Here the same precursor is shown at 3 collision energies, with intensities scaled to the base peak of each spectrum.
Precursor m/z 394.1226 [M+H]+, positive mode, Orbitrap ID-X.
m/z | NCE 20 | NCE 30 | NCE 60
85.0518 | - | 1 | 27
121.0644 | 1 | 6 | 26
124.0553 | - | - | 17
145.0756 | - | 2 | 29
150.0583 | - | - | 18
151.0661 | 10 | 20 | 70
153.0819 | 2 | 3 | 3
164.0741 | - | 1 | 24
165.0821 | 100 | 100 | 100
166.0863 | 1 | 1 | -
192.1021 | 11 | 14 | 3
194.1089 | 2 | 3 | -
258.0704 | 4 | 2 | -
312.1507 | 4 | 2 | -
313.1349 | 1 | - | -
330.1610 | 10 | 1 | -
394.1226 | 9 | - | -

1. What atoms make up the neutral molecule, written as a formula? C18H20FN3O4S
2. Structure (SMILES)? Cc1cccc(OCC(=O)NCCN2c3cc(F)ccc3N(C)S2(=O)=O)c1
